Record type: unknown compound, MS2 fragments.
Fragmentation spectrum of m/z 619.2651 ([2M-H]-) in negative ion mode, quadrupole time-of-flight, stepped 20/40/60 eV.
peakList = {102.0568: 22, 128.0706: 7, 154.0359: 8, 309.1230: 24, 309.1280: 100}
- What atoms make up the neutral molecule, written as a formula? C15H22N2O3S
- Can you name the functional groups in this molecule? carboxylic acid; amide; tertiary amine; thiophene
- Canonical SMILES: CCc1ccsc1C(=O)NC1CC(N(CC)CC(=O)O)C1
